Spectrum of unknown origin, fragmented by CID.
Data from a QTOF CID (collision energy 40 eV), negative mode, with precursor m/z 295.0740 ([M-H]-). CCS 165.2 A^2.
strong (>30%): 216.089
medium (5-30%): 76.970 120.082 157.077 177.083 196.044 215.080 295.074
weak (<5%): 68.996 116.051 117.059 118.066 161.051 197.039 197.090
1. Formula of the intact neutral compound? C11H15F3N2O2S
2. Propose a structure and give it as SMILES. c1ccc(C(C)NCC(F)(F)F)cc1NS(C)(=O)=O
3. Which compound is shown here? N-(3-{1-[(2,2,2-trifluoroethyl)amino]ethyl}phenyl)methanesulfonamide
